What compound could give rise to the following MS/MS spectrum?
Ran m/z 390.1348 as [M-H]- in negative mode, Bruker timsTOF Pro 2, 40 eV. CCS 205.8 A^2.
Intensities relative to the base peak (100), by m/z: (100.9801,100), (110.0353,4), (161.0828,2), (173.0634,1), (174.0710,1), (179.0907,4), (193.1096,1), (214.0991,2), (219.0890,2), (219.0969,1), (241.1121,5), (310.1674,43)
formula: C18H22ClN5O3
smiles: O=C(NC1CCCN(c2cc(N3CCOCC3)ncn2)C1)c1ccoc1Cl
